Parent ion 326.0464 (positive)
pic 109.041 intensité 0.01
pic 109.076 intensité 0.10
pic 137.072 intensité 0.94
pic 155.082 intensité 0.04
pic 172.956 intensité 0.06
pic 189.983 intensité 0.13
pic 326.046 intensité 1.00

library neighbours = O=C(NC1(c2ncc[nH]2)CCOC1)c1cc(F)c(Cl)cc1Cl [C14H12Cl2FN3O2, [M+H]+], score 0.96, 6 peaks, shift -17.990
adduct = [M+H]+
neutral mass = 325.0385
formula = C14H13Cl2N3O2
groups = amide, benzene ring, imidazole, aryl chloride
smiles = O=C(NC1(c2ncc[nH]2)CCOC1)c1cccc(Cl)c1Cl
instrument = Bruker timsTOF Pro 2
collision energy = 20 eV
ccs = 169.9
